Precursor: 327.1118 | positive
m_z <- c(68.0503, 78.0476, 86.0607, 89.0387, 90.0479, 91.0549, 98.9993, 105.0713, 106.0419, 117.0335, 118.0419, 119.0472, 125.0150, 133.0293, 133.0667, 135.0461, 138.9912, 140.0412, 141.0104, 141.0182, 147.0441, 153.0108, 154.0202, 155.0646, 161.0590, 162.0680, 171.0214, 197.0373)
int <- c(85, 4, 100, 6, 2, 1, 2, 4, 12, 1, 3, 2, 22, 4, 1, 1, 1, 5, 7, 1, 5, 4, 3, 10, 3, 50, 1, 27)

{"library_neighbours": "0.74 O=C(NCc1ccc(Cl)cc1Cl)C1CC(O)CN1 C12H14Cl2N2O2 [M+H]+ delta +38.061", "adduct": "[M+H]+", "candidate_formulas": "C14H24Cl2O4 (-2.0 ppm), C15H19ClN2O4 (+3.6 ppm), C12H21F2N2O2PS (+4.8 ppm), C8H16ClFN8O3 (+8.4 ppm); 66 CHNOPSFCl formulas within 10 ppm", "formula": "C15H19ClN2O4", "fragments": "155.0646 C9H12Cl+; 153.0108 C8H6ClO+; 141.0104 C7H6ClO+; 140.0412 C8H9Cl+; 105.0713 C8H9+; 89.0387 C7H5+; 86.0607 C4H8NO+; 68.0503 C4H6N+", "smiles": "O=C(NCCc1cc(Cl)c2c(c1)OCCO2)C1CC(O)CN1", "instrument": "Bruker timsTOF Pro 2", "collision_energy": "60 eV"}
